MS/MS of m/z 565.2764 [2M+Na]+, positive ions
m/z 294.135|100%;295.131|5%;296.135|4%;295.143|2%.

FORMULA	C14H17N5O
INSTRUMENT	Bruker timsTOF Pro 2
COLLISION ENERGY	40 eV
CCS	246.7
